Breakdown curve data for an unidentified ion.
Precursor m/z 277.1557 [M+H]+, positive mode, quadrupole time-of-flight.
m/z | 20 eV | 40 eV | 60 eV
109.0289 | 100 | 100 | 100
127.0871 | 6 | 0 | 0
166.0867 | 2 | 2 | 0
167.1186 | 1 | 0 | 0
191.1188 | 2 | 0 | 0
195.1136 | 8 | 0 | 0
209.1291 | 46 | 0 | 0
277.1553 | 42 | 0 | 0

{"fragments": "209.1291 C11H17N2O2+, 109.0289 C6H5O2+", "formula": "C15H20N2O3", "smiles": "Cc1occc1C(=O)N1CCCN(C(=O)C2CC2)CC1"}
